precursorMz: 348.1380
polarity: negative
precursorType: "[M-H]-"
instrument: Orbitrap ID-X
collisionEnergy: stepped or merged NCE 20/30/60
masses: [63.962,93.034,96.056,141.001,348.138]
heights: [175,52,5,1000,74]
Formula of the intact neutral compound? C17H23N3O3S
Precursor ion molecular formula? C17H22N3O3S-
Write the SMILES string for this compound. C(C)(C)n1nc(C)cc1NC(=O)CCCS(=O)(=O)c1ccccc1
